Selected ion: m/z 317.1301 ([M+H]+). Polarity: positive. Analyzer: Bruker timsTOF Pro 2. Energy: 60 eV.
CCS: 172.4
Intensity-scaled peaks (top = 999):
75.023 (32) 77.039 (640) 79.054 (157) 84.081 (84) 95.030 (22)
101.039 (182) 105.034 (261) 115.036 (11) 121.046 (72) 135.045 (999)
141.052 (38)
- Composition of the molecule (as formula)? C17H17FN2O3
- Annotation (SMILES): CN(Cc1ccc2c(c1)OCO2)C(C(N)=O)c1ccc(F)cc1
- State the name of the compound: 2-{[(1,3-dioxaindan-5-yl)methyl](methyl)amino}-2-(4-fluorophenyl)acetamide
